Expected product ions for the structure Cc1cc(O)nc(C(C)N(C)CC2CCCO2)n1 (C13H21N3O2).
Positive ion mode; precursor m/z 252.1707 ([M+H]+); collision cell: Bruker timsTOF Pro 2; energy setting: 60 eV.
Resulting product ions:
s > 30 % at m/z 84.0443; 85.0649; 72.0810; 142.1229.
m 5–30 % at m/z 98.0962; 70.0654; 67.0551; 111.0565; 82.0649; 94.0646; 71.0494; 108.0816.
Ion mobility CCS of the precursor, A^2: 157.0
